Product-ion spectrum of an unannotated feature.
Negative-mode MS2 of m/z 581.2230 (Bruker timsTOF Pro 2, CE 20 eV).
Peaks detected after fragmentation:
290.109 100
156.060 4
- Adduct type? [2M-H]-
- Formula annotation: C13H17N5OS
- Which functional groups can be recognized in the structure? urea, pyridine
- SMILES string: c1(CNC(=O)Nc2nc(C(C)(C)C)ns2)cccnc1
